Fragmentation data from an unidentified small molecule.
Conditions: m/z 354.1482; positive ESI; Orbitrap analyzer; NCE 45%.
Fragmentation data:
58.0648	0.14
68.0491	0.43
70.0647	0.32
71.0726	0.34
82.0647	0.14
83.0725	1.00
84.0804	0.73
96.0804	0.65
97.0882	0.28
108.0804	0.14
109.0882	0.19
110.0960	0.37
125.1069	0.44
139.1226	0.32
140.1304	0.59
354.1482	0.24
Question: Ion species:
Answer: [M+H]+
Question: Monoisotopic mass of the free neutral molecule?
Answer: 353.1409
Question: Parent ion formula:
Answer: C16H24N3O4S+
Question: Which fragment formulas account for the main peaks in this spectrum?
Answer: 96.0804 C6H10N+, 84.0804 C5H10N+, 83.0725 C5H9N+
Question: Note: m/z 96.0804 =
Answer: C6H10N+
Question: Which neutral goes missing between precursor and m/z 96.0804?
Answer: C10H14N2O4S
Question: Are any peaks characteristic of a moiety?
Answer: 84.0804 = tetrahydropyridinium (piperidine type)
Question: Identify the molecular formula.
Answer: C16H23N3O4S
Question: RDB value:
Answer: 7
Question: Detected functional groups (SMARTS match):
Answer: tertiary amine, nitro, sulfonamide, benzene ring, piperidine
Question: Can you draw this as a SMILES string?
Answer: Cc1cc([N+](=O)[O-])c(C)c(S(=O)(=O)N(C)C2CN3CCC2CC3)c1
